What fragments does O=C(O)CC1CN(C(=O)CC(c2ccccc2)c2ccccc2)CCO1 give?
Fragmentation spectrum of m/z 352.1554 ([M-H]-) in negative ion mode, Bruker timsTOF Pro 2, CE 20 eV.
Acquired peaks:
masses = [136.074,144.066,207.083,225.092,268.138,352.156]
heights = [4,17,3,69,4,100]
label = ["","C6H10NO3-","C15H11O-","","","C21H22NO4-"]
Collision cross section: 195.1
